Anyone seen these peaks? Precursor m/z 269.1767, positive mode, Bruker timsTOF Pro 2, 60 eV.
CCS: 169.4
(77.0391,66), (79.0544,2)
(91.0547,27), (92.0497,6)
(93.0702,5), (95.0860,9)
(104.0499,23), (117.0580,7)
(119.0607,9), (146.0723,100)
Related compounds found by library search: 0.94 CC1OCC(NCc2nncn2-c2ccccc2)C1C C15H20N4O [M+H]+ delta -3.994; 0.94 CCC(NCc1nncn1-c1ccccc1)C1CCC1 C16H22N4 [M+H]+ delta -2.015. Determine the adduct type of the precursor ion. [M+H]+. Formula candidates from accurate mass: C16H20N4 (+2.3 ppm), C10H22F2N4O2 (-6.2 ppm), C13H26F2OS (+8.1 ppm), C12H26ClFN2O (-8.7 ppm); 10 CHNOPSFCl formulas within 10 ppm. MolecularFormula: C16H20N4. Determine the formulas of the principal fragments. 146.0723 C8H8N3+; 95.0860 C7H11+; 93.0702 C7H9+; 91.0547 C7H7+; 77.0391 C6H5+. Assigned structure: c1ccc(-n2cnnc2CNCC2CC3CC3C2)cc1.
